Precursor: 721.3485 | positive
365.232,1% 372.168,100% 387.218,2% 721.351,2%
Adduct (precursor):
[2M+Na]+
Neutral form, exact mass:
349.1790
Proposed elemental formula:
C21H23N3O2
Note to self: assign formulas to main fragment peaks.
372.168 C21H23N3NaO2+
MS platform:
Bruker timsTOF Pro 2
Collision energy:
stepped 20/40/60 eV
CCS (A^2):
272.9
